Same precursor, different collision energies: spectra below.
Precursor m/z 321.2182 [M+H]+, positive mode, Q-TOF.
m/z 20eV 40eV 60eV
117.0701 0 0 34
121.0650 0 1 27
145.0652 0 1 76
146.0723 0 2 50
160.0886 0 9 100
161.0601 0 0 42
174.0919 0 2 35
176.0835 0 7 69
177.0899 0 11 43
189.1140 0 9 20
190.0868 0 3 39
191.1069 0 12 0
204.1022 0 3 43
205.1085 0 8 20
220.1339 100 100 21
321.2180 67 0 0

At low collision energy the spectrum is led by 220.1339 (C13H18NO2+); at high energy, 160.0886 (C11H12O+) takes over.
{"fragments": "220.1339 C13H18NO2+; 204.1022 C12H14NO2+; 191.1069 C12H15O2+; 190.0868 C11H12NO2+; 189.1140 C12H15NO+; 177.0899 C11H13O2+; 176.0835 C11H12O2+; 174.0919 C11H12NO+", "formula": "C18H28N2O3", "smiles": "COc1cc2c(cc1OC)CCN(CCC(=O)NC(C)C)CC2"}
